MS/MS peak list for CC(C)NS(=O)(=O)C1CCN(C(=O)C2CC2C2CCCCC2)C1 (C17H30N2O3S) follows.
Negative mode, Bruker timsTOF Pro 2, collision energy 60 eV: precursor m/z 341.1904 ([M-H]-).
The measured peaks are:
63.9630 999
64.9708 881
104.0173 46
105.9966 720
121.0193 118
122.0275 726
166.1235 21
CCS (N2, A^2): 193.3
